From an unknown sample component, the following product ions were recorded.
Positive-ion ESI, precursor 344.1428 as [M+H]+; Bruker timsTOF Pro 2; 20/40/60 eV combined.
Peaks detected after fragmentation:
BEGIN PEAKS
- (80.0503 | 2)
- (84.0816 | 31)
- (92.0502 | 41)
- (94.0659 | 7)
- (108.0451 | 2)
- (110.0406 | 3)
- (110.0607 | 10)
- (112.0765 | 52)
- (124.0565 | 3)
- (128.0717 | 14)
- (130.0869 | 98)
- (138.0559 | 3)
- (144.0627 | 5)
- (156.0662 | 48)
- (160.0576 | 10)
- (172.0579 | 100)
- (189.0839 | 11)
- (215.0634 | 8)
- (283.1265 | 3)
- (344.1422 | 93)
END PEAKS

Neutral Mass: 343.1344
Precursor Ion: C15H20F2N3O4+
Diagnostic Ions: 84.0816 = tetrahydropyridinium (piperidine type)
Formula: C15H19F2N3O4
Rdbe: 7
Groups: carboxylic acid; urea; pyridine; piperidine
Smiles: C1CC(C(=O)O)CCN1C(=O)NCc1cccnc1OCC(F)F
